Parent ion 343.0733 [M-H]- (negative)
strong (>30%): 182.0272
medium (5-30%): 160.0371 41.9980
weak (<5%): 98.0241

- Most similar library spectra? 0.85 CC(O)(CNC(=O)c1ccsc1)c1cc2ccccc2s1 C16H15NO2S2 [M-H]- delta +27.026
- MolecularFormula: C15H15F3N2O2S
- Determine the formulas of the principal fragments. 182.0272 C8H8NO2S-; 98.0241 C4H4NO2-; 41.9980 CNO-
- Determine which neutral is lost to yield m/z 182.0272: C7H6F3N
- Key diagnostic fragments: 41.9980 = cyanate
- Candidate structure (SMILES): CC(O)(CNC(=O)Nc1cccc(C(F)(F)F)c1)c1cccs1
- MS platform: Orbitrap ID-X
- Which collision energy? 20% (normalized)
